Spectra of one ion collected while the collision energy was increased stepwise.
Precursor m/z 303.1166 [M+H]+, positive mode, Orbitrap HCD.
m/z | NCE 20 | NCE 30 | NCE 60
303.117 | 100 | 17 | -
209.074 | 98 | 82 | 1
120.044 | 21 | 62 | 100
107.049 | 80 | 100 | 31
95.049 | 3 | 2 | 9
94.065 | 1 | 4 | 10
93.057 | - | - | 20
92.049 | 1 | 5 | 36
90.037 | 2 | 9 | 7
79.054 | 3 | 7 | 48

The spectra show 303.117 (C16H19N2O2S+) as the strongest signal at low energy, with 120.044 (C7H6NO+) taking its place at high energy.
fragments	209.074 C10H13N2OS+; 120.044 C7H6NO+; 107.049 C7H7O+; 94.065 C6H8N+; 93.057 C6H7N+; 92.049 C6H6N+; 79.054 C6H7+
formula	C16H18N2O2S
smiles	O=C(Cc1cccnc1)N1CCSC(c2ccco2)CC1
